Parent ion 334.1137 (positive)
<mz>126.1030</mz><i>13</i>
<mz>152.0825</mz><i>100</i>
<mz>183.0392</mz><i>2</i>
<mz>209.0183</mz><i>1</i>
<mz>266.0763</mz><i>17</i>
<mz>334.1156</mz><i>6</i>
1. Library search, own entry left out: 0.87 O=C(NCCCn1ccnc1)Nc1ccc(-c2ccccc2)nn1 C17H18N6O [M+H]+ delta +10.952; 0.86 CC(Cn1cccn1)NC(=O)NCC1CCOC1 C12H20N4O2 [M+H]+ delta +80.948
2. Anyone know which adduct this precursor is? [M+H]+
3. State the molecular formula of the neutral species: C15H16FN5OS
4. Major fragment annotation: 266.0763 C12H13FN3OS+, 152.0825 C7H10N3O+, 126.1030 C6H12N3+
5. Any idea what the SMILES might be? c1(NC(=O)NCCCn2ccnc2)nc2cc(F)c(C)cc2s1
6. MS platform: Bruker timsTOF Pro 2
7. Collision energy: 20 eV
8. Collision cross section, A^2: 184.4
